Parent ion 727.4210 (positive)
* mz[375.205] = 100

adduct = [2M+Na]+
formula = C22H28N2O2
precursor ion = C44H56N4NaO4+
rdbe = 10
instrument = Bruker timsTOF Pro 2
collision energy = 20 eV
ccs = 276.0
